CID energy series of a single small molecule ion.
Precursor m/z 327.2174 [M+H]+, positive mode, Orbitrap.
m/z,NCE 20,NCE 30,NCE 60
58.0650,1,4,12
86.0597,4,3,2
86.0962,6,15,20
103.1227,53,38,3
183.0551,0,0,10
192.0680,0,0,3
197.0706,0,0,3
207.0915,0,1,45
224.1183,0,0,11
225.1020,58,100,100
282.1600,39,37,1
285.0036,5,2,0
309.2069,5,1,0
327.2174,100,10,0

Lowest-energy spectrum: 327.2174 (C19H27N4O+) on top. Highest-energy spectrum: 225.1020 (C14H13N2O+) on top.
What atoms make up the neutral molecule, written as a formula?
C19H26N4O
Which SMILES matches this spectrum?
CN(C)CCCNC(=O)c1ccccc1-c1n[nH]c2c1CCCC2
